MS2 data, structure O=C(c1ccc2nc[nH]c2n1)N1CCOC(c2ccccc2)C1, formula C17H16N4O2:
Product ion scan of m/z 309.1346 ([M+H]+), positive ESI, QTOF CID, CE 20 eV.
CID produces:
[
309.135 ... 75% = C17H17N4O2+
291.125 ... 13% = C17H15N4O+
189.078 ... 100% = C9H9N4O+
164.046 ... 13%
146.097 ... 29% = C10H12N+
146.036 ... 21% = C7H4N3O+
]
Ion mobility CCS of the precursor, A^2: 175.8
